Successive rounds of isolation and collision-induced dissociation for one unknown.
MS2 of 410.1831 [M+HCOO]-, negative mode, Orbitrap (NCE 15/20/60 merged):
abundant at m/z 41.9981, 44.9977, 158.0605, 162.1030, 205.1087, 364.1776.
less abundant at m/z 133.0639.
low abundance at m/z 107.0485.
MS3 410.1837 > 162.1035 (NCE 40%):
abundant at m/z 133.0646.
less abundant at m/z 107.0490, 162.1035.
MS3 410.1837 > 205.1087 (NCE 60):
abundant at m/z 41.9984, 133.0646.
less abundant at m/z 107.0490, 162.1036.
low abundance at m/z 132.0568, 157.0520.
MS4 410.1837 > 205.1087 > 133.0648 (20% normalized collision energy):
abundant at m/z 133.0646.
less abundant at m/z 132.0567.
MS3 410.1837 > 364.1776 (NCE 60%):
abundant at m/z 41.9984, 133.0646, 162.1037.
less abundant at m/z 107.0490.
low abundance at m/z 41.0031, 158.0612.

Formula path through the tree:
C21H24N5O4- -(C12H12N2O4)-> C9H12N3-
C21H24N5O4- -(C11H11NO3)-> C10H13N4O- -(C3H6NO)-> C7H7N3-
C21H24N5O4- -(CH2O2)-> C20H22N5O2-
formula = C20H23N5O2
smiles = O=C(Nc1ccc(N2CCCC2)nc1)NC1CC(=O)N(c2ccccc2)C1
